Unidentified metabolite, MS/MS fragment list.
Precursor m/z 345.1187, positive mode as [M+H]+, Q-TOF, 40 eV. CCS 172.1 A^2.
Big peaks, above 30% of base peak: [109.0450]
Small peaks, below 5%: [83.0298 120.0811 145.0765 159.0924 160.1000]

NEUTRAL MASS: 344.1107
PRECURSOR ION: C17H18FN4OS+
FRAGMENTS: 109.0450 C7H6F+
DIAGNOSTIC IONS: 109.0450 = fluorobenzyl
FORMULA: C17H17FN4OS
RDBE: 11
GROUPS: benzene ring, aryl fluoride
SMILES: Cc1cccc(C)c1-n1nnnc1CS(=O)Cc1ccc(F)cc1
